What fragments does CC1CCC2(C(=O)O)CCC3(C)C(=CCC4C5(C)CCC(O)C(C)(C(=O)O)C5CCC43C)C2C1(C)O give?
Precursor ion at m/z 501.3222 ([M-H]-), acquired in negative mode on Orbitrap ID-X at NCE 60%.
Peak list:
• 439.319 — 1.000
• 379.298 — 0.639
• 71.050 — 0.580
